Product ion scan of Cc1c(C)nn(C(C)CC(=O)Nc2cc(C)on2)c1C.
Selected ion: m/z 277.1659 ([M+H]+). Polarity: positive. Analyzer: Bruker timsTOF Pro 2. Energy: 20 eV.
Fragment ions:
**S (> 30 %)** 111.0919 [C6H11N2+],167.0819 [C8H11N2O2+],179.1182 [C10H15N2O+]
**M (5–30 %)** 99.0553 [C4H7N2O+],277.1664 [C14H21N4O2+]
**W (≤ 5 %)** 69.0336 [C4H5O+],125.0711 [C6H9N2O+],137.1076 [C8H13N2+]
Collision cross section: 166.4
